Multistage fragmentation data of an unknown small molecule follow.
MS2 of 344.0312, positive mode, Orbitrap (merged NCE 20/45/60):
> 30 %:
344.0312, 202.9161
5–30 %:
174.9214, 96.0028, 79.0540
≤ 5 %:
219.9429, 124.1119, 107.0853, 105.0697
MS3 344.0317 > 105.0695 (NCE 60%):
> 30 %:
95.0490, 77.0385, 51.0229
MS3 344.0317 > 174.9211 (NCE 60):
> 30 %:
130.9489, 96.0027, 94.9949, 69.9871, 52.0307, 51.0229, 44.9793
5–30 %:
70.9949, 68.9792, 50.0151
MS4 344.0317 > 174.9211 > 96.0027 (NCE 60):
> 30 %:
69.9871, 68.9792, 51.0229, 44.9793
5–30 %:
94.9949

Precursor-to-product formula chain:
C14H19BrNO2S+ -(C6H10BrNO2S)-> C8H9+
C14H19BrNO2S+ -(C9H15NO2)-> C5H4BrS+ -(Br)-> C5H4S+
adduct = [M+H]+
formula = C14H18BrNO2S
smiles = s1c(C)cc(C(=O)N2CCC3(CO)CCCC23)c1Br
